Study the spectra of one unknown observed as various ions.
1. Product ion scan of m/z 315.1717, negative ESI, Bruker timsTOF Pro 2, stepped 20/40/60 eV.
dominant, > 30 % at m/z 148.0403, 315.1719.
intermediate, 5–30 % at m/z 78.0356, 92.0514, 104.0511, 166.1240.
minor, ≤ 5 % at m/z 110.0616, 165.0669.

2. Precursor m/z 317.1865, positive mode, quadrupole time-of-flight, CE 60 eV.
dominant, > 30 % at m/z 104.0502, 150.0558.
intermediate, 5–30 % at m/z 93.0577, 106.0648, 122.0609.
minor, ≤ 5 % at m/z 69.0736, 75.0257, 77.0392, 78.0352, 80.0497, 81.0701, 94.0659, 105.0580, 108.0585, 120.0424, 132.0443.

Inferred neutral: 316.1790 from 315.1717 as [M-H]-; 316.1792 from 317.1865 as [M+H]+
1. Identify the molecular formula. C18H24N2O3
2. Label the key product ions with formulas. from the [M-H]- precursor, 166.1240 C10H16NO-, 148.0403 C8H6NO2-, 104.0511 C7H6N-, 92.0514 C6H6N-, 78.0356 C5H4N-
3. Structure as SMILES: CC(C)=CC1C(C(=O)NC(Cc2ccncc2)C(=O)O)C1(C)C
